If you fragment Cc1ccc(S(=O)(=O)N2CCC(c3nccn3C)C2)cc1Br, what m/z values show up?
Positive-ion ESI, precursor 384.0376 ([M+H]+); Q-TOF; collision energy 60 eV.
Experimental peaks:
81.0453 4 C4H5N2+
83.0610 15 C4H7N2+
90.0466 3 C7H6+
95.0603 3 C5H7N2+
96.0691 7 C5H8N2+
107.0609 41 C6H7N2+
109.0766 100 C6H9N2+
121.0771 3 C7H9N2+
122.0837 2 C7H10N2+
123.0798 5
123.0938 4
133.0763 3 C8H9N2+
150.1034 4 C8H12N3+
168.9646 9 C7H6Br+
